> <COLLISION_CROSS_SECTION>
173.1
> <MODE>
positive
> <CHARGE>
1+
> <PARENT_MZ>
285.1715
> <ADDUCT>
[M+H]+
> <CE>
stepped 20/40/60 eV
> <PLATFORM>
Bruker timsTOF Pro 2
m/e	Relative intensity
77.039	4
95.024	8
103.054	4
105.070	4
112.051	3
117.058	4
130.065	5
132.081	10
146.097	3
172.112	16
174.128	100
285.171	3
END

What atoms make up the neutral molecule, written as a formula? C16H20N4O. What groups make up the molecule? amide; aniline nitrogen; benzene ring; pyrrolidine; pyrazole. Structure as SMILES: CC(NC(=O)c1cc[nH]n1)c1cccc(N2CCCC2)c1.
